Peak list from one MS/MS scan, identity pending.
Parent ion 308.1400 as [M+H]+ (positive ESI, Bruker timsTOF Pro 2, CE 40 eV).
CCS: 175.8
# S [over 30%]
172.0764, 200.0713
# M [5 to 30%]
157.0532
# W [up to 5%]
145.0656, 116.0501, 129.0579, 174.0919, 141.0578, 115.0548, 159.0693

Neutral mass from [M+H]+: 308.1400 - 1.0073 = 307.1327 Da.
A 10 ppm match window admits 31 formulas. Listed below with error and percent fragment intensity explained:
C15H18FN3O3 -1.6 ppm, 100%
C18H17N3O2 +2.1 ppm, 100%
C16H22NO3P -3.3 ppm, 100%
C13H18ClN7 +4.9 ppm, 100%
C18H17N3O2 or C13H18ClN7? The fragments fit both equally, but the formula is C18H17N3O2 (+2.1 ppm, RDBE 12).
Annotated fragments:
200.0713 C12H10NO2+, loss of C6H8N2
172.0764 C11H10NO+, loss of C7H8N2O
157.0532 C10H7NO+, loss of C8H11N2O
What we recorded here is 7-methoxy-2-methyl-N-[(pyridin-2-yl)methyl]quinoline-3-carboxamide, with formula C18H17N3O2 and SMILES c1cc(OC)cc2nc(C)c(C(=O)NCc3ccccn3)cc12.
